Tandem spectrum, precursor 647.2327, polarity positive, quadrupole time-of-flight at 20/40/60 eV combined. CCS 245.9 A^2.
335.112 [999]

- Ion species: [2M+Na]+
- Neutral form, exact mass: 312.1222
- Determine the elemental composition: C16H16N4O3
- How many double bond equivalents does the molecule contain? 11
